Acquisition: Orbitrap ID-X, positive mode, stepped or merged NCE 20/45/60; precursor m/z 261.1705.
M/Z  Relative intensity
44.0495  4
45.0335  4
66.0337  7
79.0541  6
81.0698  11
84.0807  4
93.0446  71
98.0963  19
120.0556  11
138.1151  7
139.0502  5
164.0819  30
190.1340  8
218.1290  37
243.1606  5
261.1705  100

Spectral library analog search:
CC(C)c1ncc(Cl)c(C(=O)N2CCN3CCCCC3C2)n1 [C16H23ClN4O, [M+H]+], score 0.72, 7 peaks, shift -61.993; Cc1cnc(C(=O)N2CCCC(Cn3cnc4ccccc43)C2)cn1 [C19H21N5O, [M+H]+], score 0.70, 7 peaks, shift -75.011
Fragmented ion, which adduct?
[M+H]+
Formulas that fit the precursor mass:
C14H28S2 (-0.1 ppm), C14H20N4O (-1.9 ppm), C9H20F4N4 (+3.1 ppm), C13H24O5 (+3.3 ppm); 5 CHNOPSFCl formulas within 5 ppm
Suggest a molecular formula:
C14H20N4O
Annotate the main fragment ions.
218.1290 C12H16N3O+; 164.0819 C8H10N3O+; 93.0446 C5H5N2+
Functional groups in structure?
amide; tertiary amine; piperidine; piperazine; pyrimidine
Give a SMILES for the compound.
Cc1nccc(C(=O)N2CCN3CCCCC3C2)n1
